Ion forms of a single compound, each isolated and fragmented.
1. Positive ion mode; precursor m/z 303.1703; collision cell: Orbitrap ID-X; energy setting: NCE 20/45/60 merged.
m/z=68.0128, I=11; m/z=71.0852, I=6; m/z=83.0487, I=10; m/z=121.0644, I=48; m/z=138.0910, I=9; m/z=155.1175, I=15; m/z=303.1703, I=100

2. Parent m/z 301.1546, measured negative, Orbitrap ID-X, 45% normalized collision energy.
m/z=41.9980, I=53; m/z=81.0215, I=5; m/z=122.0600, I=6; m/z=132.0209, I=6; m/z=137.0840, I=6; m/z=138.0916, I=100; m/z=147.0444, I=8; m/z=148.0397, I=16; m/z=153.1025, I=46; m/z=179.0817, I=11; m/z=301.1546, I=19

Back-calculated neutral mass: 302.1630 from 303.1703 as [M+H]+, 302.1619 from 301.1546 as [M-H]-.
Q: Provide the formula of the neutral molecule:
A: C17H22N2O3
Q: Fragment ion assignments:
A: from the [M+H]+ precursor, 155.1175 C8H15N2O+, 138.0910 C8H12NO+, 121.0644 C8H9O+, 83.0487 C5H7O+, 68.0128 C3H2NO+
Q: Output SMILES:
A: COc1ccc(CC(=O)NNC2=CC(=O)CC(C)(C)C2)cc1
